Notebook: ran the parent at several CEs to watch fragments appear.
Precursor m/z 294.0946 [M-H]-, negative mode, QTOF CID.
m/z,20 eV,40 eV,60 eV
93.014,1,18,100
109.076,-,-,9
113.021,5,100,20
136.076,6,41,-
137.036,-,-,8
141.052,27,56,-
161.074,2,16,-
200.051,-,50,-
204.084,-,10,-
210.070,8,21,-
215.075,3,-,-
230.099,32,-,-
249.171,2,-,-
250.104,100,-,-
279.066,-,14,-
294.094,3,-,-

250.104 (C14H14F2NO-) rules the low-energy spectrum, and 93.014 (C6H2F-) rules the high-energy one.
1. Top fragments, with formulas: 250.104 C14H14F2NO-, 230.099 C14H13FNO-, 141.052 C8H7F2-, 136.076 C8H10NO-, 113.021 C6H3F2-, 93.014 C6H2F-
2. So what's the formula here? C15H15F2NO3
3. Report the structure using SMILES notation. CC(c1cc(F)ccc1F)N(C)Cc1ccc(C(=O)O)o1
